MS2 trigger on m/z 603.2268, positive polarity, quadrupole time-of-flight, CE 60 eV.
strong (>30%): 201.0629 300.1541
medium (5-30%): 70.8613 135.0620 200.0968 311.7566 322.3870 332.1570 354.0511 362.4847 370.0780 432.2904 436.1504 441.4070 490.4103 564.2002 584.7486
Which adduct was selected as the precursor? [2M+Na]+. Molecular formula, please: C14H15FN4O2.
